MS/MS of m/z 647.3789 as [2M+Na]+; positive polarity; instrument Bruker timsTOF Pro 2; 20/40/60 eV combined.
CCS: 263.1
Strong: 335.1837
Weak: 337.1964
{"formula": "C18H24N4O", "fragments": "335.1837 C18H24N4NaO+"}
